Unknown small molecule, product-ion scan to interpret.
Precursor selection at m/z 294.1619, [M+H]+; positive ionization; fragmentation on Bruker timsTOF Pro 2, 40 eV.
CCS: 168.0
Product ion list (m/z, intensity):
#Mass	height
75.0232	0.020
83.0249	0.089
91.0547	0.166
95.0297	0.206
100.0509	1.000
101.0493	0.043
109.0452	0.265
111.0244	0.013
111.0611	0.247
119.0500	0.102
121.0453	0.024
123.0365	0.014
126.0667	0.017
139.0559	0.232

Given [M+H]+, one obtains M = 294.1619 - 1.0073 = 293.1546 Da.
Within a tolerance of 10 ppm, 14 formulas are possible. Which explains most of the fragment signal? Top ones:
C8H20FN9S -0.1 ppm, 96%
C15H20FN3O2 +2.3 ppm, 100%
C15H23N3OS -5.3 ppm, 88%
C8H17F2N9O +7.5 ppm, 92%
Top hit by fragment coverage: C15H20FN3O2 [+2.3 ppm, RDBE 7]
Sub-formulas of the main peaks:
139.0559 C8H8FO+, loss of C7H13N3O
111.0611 C7H8F+, loss of C8H13N3O2
109.0452 C7H6F+, loss of C8H15N3O2; fluorobenzyl
100.0509 C3H6N3O+, loss of C12H15FO
95.0297 C6H4F+, loss of C9H17N3O2
Result: 1-tert-butyl-4-[2-(4-fluorophenoxy)ethyl]-3-methyl-4,5-dihydro-1H-1,2,4-triazol-5-one | C15H20FN3O2 | Cc1nn(C(C)(C)C)c(=O)n1CCOc1ccc(F)cc1
